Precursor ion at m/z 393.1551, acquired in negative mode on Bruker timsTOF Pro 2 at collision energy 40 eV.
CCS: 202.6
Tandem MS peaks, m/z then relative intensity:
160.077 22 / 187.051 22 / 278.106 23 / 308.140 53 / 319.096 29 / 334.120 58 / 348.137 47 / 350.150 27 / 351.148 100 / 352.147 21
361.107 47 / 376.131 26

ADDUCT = [M-H]-
FORMULA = C21H22N4O4
SMILES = C(=O)(Nc1cccc(C(=O)N(C)CC(N)=O)c1)c1ccc2c(c1)CCN2C(C)=O
